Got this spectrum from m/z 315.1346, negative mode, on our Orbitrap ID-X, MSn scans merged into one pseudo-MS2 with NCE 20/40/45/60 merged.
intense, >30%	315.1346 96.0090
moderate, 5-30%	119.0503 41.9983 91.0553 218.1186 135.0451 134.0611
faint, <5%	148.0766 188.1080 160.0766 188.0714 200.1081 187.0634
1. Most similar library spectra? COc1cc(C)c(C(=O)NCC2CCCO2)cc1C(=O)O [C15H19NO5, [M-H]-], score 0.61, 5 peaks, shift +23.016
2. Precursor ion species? [M-H]-
3. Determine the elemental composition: C17H20N2O4
4. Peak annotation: 218.1186 C13H16NO2-, 188.1080 C12H14NO-, 148.0766 C9H10NO-, 134.0611 C8H8NO-, 119.0503 C8H7O-, 96.0090 C4H2NO2-, 91.0553 C7H7-, 41.9983 CNO-
5. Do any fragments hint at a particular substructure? 41.9983 = cyanate
6. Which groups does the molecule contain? amide; imide; alcohol; benzene ring; pyrrolidine
7. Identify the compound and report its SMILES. O=C1CC(Cc2ccc(C(=O)N3CCCC3CO)cc2)C(=O)N1
